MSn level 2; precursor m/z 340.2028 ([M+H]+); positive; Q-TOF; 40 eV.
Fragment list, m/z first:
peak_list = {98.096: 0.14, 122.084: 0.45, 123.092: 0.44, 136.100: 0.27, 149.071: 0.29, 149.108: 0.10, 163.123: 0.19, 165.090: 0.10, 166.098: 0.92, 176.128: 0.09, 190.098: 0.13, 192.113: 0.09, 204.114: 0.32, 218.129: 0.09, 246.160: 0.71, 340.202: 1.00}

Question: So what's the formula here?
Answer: C20H25N3O2
Question: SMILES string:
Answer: O=C(NC1CCC(Oc2ccccc2)CC1)c1cnc2n1CCCC2
Question: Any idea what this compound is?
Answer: N-[(1r,4r)-4-phenoxycyclohexyl]-5H,6H,7H,8H-imidazo[1,2-a]pyridine-3-carboxamide
